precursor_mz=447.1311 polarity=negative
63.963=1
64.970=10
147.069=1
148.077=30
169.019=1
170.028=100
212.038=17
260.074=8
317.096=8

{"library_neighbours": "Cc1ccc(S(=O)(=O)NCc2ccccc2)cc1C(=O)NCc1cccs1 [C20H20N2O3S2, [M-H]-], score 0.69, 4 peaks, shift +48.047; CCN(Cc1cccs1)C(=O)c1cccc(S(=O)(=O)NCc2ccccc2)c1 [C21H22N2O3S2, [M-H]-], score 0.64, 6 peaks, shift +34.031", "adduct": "[M-H]-", "formula": "C21H22F2N4O3S", "fragments": "317.096 C16H17N2O3S-, 260.074 C14H14NO2S-, 212.038 C9H10NO3S-, 170.028 C7H8NO2S-, 148.077 C9H10NO-, 64.970 HO2S-", "groups": "amide, sulfonamide, benzene ring, imidazole", "smiles": "C(F)(F)n1ccnc1CN(C)C(=O)c1cc(S(=O)(=O)NCc2ccccc2)ccc1C", "name": "5-(benzylsulfamoyl)-N-{[1-(difluoromethyl)-1H-imidazol-2-yl]methyl}-N,2-dimethylbenzamide", "instrument": "Bruker timsTOF Pro 2", "collision_energy": "60 eV", "ccs": "197.5"}
